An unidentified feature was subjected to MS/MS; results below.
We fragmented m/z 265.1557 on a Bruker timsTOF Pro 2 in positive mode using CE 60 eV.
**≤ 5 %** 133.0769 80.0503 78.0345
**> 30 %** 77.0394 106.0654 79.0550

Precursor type [M+H]+; M(neutral) = 265.1557 - 1.0073 = 264.1484 Da.
Accurate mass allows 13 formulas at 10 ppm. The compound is C14H20N2O3 (+3.9 ppm, 6 rings plus double bonds).
Interpretation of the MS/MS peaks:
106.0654 C7H8N+, loss of C7H13NO3
79.0550 C6H7+, loss of C8H14N2O3
77.0394 C6H5+, loss of C8H16N2O3
Best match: c1(C(=O)NC(CC(C)C)C(=O)O)cc(C)cc(C)n1 [C14H20N2O3]
